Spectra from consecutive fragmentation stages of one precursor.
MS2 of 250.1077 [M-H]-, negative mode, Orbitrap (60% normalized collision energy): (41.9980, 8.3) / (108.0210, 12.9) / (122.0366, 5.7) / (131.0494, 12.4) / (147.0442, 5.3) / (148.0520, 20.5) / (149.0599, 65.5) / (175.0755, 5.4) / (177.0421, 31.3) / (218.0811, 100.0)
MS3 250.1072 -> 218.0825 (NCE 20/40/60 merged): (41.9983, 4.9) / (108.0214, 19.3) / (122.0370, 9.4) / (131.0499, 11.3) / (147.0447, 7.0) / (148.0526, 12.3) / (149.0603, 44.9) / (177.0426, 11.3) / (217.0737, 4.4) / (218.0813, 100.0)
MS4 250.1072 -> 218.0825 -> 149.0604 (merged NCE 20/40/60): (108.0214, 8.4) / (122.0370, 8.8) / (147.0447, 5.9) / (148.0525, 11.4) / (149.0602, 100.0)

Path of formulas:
C13H16NO4- -(CH4O)-> C12H12NO3- -(C3H3NO)-> C9H9O2-
Formula	C13H17NO4
Class	Benzenoids > Benzene and substituted derivatives > Benzoic acids and derivatives
Name	Alibendol
Smiles	C=CCc1cc(OC)c(O)c(C(=O)NCCO)c1
